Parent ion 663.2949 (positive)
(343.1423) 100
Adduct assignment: [2M+Na]+. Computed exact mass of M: 320.1525. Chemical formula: C20H20N2O2. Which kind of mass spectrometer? Bruker timsTOF Pro 2. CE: 20 eV. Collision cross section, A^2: 242.4.
